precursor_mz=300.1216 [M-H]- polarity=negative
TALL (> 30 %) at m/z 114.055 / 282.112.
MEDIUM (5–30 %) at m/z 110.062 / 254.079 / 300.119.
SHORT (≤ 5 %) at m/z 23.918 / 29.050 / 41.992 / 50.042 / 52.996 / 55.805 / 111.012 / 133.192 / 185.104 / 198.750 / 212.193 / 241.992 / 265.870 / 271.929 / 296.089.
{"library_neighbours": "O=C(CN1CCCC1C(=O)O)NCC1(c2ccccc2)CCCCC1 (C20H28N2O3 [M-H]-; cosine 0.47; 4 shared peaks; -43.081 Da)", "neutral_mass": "301.1290", "formula": "C15H18F3NO2", "fragments": "282.112 C15H15F3NO-, 254.079 C13H11F3NO-, 114.055 C5H8NO2-", "smiles": "N1(CCCc2ccc(C(F)(F)F)cc2)CCCC1C(=O)O", "instrument": "Bruker timsTOF Pro 2", "collision_energy": "40 eV", "ccs": "170.3"}
